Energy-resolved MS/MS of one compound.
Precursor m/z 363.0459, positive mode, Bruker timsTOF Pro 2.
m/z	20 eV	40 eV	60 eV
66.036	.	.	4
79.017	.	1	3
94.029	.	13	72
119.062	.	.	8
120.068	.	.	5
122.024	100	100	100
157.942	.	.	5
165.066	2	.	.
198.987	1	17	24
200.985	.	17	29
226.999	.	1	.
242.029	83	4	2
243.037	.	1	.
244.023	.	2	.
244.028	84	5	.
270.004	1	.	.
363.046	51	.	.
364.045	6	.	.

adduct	[M+H]+
fragments	242.029 C9H13BrN3+; 198.987 C7H8BrN2+; 122.024 C6H4NO2+; 94.029 C5H4NO+
formula	C15H15BrN4O2
name	5-[4-(5-bromopyridin-2-yl)piperazine-1-carbonyl]pyridin-2-ol
smiles	O=C(c1ccc(O)nc1)N1CCN(c2ccc(Br)cn2)CC1
